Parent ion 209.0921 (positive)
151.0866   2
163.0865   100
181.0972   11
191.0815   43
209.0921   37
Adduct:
[M+H]+
Chemical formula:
C10H12N2O3
What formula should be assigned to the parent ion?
C10H13N2O3+
Output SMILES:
O=C(O)Cn1ncc2c(c1=O)CCCC2
Which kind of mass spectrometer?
Orbitrap ID-X
CE:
20% (normalized)
